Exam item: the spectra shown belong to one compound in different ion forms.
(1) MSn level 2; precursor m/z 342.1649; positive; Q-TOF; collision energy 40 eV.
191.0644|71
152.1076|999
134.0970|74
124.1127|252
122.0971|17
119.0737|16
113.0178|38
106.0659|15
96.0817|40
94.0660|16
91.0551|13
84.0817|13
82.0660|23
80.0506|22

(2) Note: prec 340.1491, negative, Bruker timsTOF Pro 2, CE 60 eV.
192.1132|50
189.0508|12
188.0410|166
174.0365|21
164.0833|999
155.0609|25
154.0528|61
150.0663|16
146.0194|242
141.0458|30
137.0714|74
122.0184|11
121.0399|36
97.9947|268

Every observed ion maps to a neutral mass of 341.1576 from 342.1649 as [M+H]+; 341.1564 from 340.1491 as [M-H]-.
Give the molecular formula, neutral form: C19H23N3OS
Annotated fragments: from the [M-H]- precursor, 188.0410 C10H8N2S-; 137.0714 C7H9N2O-; 97.9947 C3H2N2S-
In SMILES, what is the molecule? O=C(Nc1nc(Cc2ccccc2)cs1)C1CCN(C2CC2)CC1
